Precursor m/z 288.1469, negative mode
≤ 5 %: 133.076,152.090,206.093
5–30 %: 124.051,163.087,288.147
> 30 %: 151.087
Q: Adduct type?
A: [M-H]-
Q: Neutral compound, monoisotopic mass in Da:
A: 289.1539
Q: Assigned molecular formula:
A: C14H19N5O2
Q: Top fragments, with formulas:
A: 163.087 C9H11N2O-, 151.087 C8H11N2O-, 124.051 C5H6N3O-
Q: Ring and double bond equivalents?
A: 8
Q: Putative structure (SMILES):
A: Cn1nccc1C(=O)NCC1CCCOC1c1cn[nH]c1
Q: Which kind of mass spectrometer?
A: Bruker timsTOF Pro 2
Q: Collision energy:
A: 20 eV
Q: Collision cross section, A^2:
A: 170.6
